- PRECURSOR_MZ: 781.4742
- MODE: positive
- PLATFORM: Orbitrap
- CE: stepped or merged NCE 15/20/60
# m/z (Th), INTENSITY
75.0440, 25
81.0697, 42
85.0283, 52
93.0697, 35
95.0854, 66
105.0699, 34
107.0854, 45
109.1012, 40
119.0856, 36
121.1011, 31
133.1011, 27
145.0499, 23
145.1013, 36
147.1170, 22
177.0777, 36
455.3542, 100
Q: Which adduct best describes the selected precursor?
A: [M+H]+
Q: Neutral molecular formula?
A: C42H68O13
Q: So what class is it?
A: Lipids and lipid-like molecules > Prenol lipids > Terpene glycosides
Q: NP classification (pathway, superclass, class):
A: Terpenoids; Triterpenoids
Q: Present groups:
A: alcohol, glycoside
Q: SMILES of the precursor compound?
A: C12CC(C)(C)CCC13COC21C=CC2C4(C)CCC(OC5OC(C)C(O)C(OC6OC(CO)C(O)C(O)C6O)C5O)C(C)(CO)C4CCC2(C)C1(C)CC3O
Q: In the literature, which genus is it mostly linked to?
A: Bupleurum
